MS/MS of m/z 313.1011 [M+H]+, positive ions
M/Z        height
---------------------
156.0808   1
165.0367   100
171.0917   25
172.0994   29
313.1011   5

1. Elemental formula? C17H16N2O2S
2. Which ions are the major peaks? 165.0367 C9H9OS+
3. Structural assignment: CCSc1ccc(C(=O)N2CC(=O)Nc3ccccc32)cc1
4. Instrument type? Orbitrap ID-X
5. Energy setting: 30% (normalized)
